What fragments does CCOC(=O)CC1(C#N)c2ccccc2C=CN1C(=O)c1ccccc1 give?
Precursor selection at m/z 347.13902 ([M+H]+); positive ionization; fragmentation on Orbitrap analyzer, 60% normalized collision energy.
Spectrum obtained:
MINOR	53.03847 [C4H5+] / 77.03843 [C6H5+]
MODERATE	95.04896 / 142.06512 [C10H8N+] / 160.07570 [C10H10NO+]
MAJOR	105.03335 [C7H5O+]
